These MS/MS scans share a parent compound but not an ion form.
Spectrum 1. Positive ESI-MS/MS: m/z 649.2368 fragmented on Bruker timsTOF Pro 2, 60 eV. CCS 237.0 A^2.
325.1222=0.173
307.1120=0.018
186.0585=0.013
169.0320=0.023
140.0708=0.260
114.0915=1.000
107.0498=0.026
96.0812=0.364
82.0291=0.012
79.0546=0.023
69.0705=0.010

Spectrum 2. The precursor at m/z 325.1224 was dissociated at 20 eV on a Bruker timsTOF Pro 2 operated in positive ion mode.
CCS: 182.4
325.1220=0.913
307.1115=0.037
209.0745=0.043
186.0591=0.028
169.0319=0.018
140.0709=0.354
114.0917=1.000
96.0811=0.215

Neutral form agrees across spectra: 324.1148 from 649.2368 as [2M+H]+; 324.1151 from 325.1224 as [M+H]+.
FORMULA	C15H20N2O4S
FRAGMENTS	from the [2M+H]+ precursor, 140.0708 C7H10NO2+, 114.0915 C6H12NO+, 96.0812 C6H10N+
SMILES	CS(=O)(=O)c1ccc(CNC(=O)N2CC3CCC(C2)O3)cc1
